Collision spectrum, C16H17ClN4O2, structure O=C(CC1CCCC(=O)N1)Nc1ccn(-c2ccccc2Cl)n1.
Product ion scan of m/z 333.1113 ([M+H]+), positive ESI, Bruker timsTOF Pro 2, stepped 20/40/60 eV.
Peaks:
70.066 6 C4H8N+
98.060 56 C5H8NO+
117.058 6
131.061 7
132.069 8
140.071 7 C7H10NO2+
142.053 15 C9H6N2+
159.080 8
177.022 4 C9H6ClN2+
194.049 100 C9H9ClN3+
218.049 54 C11H9ClN3+
236.059 66 C11H11ClN3O+
333.112 28 C16H18ClN4O2+
CCS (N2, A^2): 172.9
